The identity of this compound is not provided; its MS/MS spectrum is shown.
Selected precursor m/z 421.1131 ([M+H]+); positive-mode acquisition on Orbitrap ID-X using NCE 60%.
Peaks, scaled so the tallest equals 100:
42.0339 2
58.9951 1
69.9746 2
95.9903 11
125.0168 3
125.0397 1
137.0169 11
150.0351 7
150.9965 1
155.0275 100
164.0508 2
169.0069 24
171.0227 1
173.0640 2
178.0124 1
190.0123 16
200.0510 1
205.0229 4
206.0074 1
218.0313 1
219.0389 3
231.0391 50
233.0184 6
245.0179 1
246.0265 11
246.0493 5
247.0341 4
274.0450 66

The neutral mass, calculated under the [M+H]+ assumption, is 421.1131 - 1.0073 = 420.1058 Da.
Mass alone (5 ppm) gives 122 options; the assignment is C22H17FN4O2S, error +0.5 ppm, RDBE 16.
The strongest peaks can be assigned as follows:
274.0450 C13H9FN3OS+, loss of C9H9NO
246.0493 C12H9FN3S+, loss of C10H9NO2
Matched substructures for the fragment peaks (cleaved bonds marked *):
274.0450 *Cn1nc(-c2ccc(F)cc2)c2sc(C)nc2c1=O
The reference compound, Cc1nc2c(=O)n(CC(=O)N3CCc4ccccc43)nc(-c3ccc(F)cc3)c2s1, has the formula C22H17FN4O2S.
